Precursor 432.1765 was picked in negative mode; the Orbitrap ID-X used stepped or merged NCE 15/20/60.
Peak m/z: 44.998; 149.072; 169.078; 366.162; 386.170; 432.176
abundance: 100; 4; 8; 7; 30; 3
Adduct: [M+HCOO]-
Neutral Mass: 387.1770
Formula: C18H24F3N3O3
Fragments: 386.170 C18H23F3N3O3-, 366.162 C18H22F2N3O3-, 169.078 C8H10FN2O-
Smiles: O=C(c1ccoc1)N1CCC(NC(=O)C2CCCN(CC(F)(F)F)C2)CC1
